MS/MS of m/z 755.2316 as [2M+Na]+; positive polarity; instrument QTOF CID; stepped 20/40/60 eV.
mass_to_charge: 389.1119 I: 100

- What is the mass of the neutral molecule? 366.1216
- Suggest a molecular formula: C20H18N2O5
- The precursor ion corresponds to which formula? C40H36N4NaO10+
